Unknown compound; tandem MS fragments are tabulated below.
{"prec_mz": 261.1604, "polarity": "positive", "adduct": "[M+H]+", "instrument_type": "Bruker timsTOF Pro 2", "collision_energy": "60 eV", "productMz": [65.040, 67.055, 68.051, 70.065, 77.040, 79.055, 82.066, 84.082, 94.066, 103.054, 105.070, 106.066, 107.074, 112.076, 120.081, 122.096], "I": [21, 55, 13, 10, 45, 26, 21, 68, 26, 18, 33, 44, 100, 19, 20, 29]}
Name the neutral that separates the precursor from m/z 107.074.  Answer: C8H12NO2. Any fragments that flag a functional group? 77.040 = phenyl. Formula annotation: C15H20N2O2. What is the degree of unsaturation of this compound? 7. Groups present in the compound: amide, lactam, benzene ring. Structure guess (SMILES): Cc1ccc(NC(=O)C2CCCCC(=O)N2)c(C)c1. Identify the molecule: N-(2,4-dimethylphenyl)-7-oxoazepane-2-carboxamide.
